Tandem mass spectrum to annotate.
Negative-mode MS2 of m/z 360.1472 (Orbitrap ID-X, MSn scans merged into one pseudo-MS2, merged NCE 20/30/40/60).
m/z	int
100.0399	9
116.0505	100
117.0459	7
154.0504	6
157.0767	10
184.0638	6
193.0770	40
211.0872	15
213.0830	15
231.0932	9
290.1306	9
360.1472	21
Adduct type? [M-H]-
Which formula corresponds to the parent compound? C17H20FN5O3
Write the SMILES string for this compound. c1cccc(F)c1Cn1nnc(NC(=O)C2CC(O)CN2C(C)=O)c1C
